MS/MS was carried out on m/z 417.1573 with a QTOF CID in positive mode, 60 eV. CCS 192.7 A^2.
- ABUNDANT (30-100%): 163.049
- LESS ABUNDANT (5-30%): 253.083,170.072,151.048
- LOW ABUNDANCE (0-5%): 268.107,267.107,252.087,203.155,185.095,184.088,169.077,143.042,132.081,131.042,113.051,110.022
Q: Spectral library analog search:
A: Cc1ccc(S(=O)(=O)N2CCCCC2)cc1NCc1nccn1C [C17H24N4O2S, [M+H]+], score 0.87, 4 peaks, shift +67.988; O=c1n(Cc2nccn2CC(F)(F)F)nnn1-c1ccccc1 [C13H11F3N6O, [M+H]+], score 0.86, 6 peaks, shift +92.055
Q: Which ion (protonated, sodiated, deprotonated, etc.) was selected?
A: [M+H]+
Q: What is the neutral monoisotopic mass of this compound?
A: 416.1494
Q: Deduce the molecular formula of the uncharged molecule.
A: C18H23F3N4O2S
Q: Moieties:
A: aniline nitrogen, sulfonamide, benzene ring, piperidine, imidazole, trifluoromethyl
Q: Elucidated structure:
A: Cc1ccc(S(=O)(=O)N2CCCCC2)cc1NCc1nccn1CC(F)(F)F
